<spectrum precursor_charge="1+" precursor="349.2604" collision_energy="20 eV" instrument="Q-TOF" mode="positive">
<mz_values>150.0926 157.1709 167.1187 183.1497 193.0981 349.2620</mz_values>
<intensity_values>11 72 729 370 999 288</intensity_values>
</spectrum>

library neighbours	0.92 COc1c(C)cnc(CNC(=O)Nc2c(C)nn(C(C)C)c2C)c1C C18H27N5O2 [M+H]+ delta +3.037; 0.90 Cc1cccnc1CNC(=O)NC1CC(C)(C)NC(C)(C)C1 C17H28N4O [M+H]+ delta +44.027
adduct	[M+H]+
candidate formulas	C19H32N4O2 (+1.7 ppm), C14H33ClN8 (+4.2 ppm), C16H36N4O2S (-8.0 ppm), C14H30F2N8 (-8.7 ppm); 15 CHNOPSFCl formulas within 10 ppm
formula	C19H32N4O2
fragments	193.0981 C10H13N2O2+, 183.1497 C10H19N2O+, 167.1187 C9H15N2O+, 157.1709 C9H21N2+
smiles	COc1c(C)cnc(CNC(=O)NC2CC(C)(C)NC(C)(C)C2)c1C
name	3-[(4-methoxy-3,5-dimethylpyridin-2-yl)methyl]-1-(2,2,6,6-tetramethylpiperidin-4-yl)urea
